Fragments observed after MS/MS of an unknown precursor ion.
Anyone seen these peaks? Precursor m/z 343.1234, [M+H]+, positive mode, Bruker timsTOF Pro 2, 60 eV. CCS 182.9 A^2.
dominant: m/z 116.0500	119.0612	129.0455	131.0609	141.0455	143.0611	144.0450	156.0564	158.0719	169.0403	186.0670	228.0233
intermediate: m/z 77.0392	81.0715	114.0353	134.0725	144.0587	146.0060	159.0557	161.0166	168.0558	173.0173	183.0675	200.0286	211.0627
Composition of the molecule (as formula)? C17H18N4O2S. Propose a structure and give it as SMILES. O=c1[nH]c(SCC2CCOCC2)nc2c1cnn2-c1ccccc1.
